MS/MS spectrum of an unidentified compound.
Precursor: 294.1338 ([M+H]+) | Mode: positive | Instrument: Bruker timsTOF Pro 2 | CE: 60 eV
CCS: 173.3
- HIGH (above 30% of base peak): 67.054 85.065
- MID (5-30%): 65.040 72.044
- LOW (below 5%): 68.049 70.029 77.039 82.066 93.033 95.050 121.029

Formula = C15H19NO5
Groups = carboxylic acid, amide, benzene ring
Smiles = O=C(O)c1ccc(OCCNC(=O)C2CCCCO2)cc1
